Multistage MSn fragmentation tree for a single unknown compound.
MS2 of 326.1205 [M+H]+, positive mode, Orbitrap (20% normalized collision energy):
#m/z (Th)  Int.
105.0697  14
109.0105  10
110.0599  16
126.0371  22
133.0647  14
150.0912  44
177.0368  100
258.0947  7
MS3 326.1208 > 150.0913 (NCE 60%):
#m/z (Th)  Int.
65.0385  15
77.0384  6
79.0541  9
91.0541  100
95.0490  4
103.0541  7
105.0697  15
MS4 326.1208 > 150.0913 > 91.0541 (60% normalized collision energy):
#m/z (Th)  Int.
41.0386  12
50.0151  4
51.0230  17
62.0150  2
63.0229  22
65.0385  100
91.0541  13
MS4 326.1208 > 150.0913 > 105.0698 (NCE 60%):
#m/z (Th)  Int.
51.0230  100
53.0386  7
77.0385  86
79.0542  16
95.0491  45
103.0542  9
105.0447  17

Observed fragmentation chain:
C19H20NO2S+ -(C10H8OS)-> C9H12NO+ -(C2H5NO)-> C7H7+
C19H20NO2S+ -(C10H8OS)-> C9H12NO+ -(CH3NO)-> C8H9+
Question: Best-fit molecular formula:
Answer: C19H19NO2S
Question: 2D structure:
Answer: O=C(CCc1ccccc1)NCC(c1ccco1)c1cccs1
